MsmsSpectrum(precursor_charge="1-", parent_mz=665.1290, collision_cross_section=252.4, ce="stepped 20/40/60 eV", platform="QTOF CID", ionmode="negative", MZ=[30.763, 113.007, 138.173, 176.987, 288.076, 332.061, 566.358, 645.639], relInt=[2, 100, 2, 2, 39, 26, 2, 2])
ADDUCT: [2M-H]-
NEUTRAL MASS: 333.0671
FORMULA: C16H15NO5S
FRAGMENTS: 332.061 C16H14NO5S-; 113.007 C5H5OS-
RDBE: 10
GROUPS: carboxylic acid, amide, methoxy, benzene ring, thiophene
SMILES: COc1csc(C(=O)NC(C(=O)O)c2ccc3c(c2)CCO3)c1
